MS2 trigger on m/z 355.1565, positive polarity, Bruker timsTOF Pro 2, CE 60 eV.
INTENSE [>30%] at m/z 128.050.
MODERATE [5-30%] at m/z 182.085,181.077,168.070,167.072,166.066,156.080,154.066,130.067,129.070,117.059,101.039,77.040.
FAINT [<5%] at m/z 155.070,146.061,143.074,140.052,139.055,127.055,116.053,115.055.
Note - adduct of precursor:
[M+H]+
Which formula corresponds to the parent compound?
C22H18N4O
In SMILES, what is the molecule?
O=C(c1ccc2ccccc2n1)N1CCc2c(cnn2-c2ccccc2)C1
Which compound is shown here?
2-{1-phenyl-1H,4H,5H,6H,7H-pyrazolo[4,3-c]pyridine-5-carbonyl}quinoline
